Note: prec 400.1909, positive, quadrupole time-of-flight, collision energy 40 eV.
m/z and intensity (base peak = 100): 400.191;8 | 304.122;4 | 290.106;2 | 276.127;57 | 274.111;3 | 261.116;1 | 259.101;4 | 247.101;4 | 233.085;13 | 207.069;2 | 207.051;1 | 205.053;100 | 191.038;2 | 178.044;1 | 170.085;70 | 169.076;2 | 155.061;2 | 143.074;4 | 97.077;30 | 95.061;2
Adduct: [M+H]+
Formula: C21H26ClN5O
Smiles: CC1(C)Cc2c(cnn2-c2ccccc2Cl)CN(C(=O)C(N)CCCC#N)C1
